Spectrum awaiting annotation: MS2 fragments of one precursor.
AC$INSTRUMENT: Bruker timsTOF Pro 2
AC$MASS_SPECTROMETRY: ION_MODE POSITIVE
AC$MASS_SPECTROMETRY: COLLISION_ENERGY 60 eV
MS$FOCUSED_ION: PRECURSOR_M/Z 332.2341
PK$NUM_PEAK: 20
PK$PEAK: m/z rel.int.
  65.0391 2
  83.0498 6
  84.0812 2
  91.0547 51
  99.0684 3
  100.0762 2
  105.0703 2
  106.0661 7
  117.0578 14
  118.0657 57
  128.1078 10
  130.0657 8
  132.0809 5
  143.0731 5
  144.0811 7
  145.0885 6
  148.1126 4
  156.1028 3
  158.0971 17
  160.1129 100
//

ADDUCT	[M+H]+
NEUTRAL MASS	331.2260
PRECURSOR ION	C19H30N3O2+
FRAGMENTS	160.1129 C11H14N+, 158.0971 C11H12N+, 118.0657 C8H8N+, 117.0578 C8H7N+, 91.0547 C7H7+
DIAGNOSTIC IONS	91.0547 = benzyl/tropylium
FORMULA	C19H29N3O2
RDBE	7
GROUPS	aniline nitrogen, urea, benzene ring, pyrrolidine
SMILES	CCN(CC1CCCO1)C(=O)NCc1ccccc1N1CCCC1
